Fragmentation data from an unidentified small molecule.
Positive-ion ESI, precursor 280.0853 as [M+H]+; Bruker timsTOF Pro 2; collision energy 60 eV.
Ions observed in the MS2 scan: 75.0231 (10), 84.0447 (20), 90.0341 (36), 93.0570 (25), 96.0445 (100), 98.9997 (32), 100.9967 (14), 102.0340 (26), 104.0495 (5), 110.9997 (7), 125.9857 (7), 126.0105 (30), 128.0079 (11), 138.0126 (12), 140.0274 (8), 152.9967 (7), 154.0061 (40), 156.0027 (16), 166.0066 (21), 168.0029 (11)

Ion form [M+H]+; neutral M computed as 280.0853 - 1.0073 = 279.0780.
Elemental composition C13H14ClN3O2 (+2.0 ppm, RDBE 8), picked from 31 formulas within 10 ppm.
Sub-formulas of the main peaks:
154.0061 C7H5ClNO+, loss of C6H10N2O
126.0105 C6H5ClN+, loss of C7H10N2O2
102.0340 C7H4N+, loss of C6H11ClN2O2
96.0445 C5H6NO+, loss of C8H9ClN2O
90.0341 C6H4N+, loss of C7H11ClN2O2
Each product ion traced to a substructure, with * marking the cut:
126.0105 *Nc1ccc(*)c(Cl)c1
96.0445 *Cc1ncc(C)o1
In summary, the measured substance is CNC(=O)c1ccc(NCc2ncc(C)o2)cc1Cl, of composition C13H14ClN3O2.
